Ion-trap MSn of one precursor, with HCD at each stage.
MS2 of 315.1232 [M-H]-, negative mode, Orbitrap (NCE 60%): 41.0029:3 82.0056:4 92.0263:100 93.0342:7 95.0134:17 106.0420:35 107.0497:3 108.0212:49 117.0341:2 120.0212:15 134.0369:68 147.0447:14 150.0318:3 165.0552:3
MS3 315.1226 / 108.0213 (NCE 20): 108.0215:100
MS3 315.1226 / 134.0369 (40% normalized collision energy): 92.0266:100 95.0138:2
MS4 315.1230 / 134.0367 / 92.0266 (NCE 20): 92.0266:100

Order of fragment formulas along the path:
C18H19O5-, minus C10H13O3 gives C8H6O2-, minus C2H2O gives C6H4O-
1. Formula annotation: C18H20O5
2. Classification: Linear 1,3-diarylpropanoids / Chalcones and dihydrochalcones
3. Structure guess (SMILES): COc1cc(OC)c(CCC(=O)c2ccc(O)cc2)c(OC)c1
4. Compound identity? Loureirin B
5. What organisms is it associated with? Garcinia dulcis
